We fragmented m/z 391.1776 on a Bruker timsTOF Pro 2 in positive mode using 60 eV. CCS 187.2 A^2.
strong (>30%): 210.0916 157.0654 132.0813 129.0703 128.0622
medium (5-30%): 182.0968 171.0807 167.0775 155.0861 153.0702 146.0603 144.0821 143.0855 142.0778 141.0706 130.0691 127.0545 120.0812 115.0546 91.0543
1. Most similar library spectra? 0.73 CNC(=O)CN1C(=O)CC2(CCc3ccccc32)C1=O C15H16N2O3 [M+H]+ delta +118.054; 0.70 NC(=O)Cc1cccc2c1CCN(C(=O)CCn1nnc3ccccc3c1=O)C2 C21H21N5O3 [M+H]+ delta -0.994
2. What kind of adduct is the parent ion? [M+H]+
3. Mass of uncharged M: 390.1692
4. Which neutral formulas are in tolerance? C22H22N4O3 (+2.9 ppm), C22H22F4N2 (-4.1 ppm), C12H28F2N6O2S2 (+5.1 ppm); 110 CHNOPSFCl formulas within 10 ppm
5. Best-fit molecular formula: C22H22N4O3
6. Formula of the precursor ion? C22H23N4O3+
7. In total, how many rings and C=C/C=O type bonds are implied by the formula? 14
8. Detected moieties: amide, imide, benzene ring, imidazole
9. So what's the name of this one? N-({3-[(1H-1,3-benzodiazol-1-yl)methyl]phenyl}methyl)-2-(2,6-dioxopiperidin-3-yl)acetamide
10. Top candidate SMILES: O=C(CC1CCC(=O)NC1=O)NCc1cccc(Cn2cnc3ccccc32)c1
